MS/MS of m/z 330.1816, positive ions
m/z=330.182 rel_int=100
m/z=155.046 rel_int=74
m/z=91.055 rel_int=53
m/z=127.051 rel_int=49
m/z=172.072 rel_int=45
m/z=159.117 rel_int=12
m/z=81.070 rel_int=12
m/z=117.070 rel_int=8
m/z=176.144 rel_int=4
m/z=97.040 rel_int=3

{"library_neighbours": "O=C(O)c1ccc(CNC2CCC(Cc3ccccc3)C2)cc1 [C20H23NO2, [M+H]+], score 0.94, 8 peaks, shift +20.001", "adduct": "[M+H]+", "candidate_formulas": "C11H23N9OS (-0.9 ppm), C18H23N3O3 (+1.2 ppm), C17H28ClNO3 (-4.4 ppm); 36 CHNOPSFCl formulas within 10 ppm", "formula": "C18H23N3O3", "fragments": "172.072 C6H10N3O3+, 159.117 C12H15+, 155.046 C6H7N2O3+, 127.051 C5H7N2O2+, 91.055 C7H7+", "smiles": "Cc1noc(COCC(=O)NCC2(Cc3ccccc3)CCC2)n1", "instrument": "Bruker timsTOF Pro 2", "collision_energy": "20 eV", "ccs": "179.1"}
